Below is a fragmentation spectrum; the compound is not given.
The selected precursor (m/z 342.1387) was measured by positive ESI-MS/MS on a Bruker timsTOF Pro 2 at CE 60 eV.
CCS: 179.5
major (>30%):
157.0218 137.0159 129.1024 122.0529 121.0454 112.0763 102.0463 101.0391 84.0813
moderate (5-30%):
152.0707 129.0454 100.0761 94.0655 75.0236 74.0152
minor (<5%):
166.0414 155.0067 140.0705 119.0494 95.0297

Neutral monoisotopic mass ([M+H]+): 342.1387 - 1.0073 = 341.1314 Da
Accurate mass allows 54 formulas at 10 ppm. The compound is C16H21ClFN3O2 (+2.3 ppm, 7 rings plus double bonds).
Reading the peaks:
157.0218 C8H7ClF+, loss of C8H15N3O2
129.1024 C6H13N2O+, loss of C10H9ClFNO
122.0529 C8H7F+, loss of C8H15ClN3O2
121.0454 C8H6F+, loss of C8H16ClN3O2
112.0763 C6H10NO+, loss of C10H12ClFN2O
101.0391 C8H5+, loss of C8H17ClFN3O2
84.0813 C5H10N+, loss of C11H12ClFN2O2; tetrahydropyridinium (piperidine type)
For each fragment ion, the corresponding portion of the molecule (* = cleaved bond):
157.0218 *C(C)c1ccc(F)c(Cl)c1
129.1024 *N1CCCC(C(N)=O)C1
122.0529 *c1cc(C(*)C)ccc1F
121.0454 *c1cc(C(*)C)ccc1F
We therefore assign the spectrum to CC(NCC(=O)N1CCCC(C(N)=O)C1)c1ccc(F)c(Cl)c1, a compound of formula C16H21ClFN3O2.
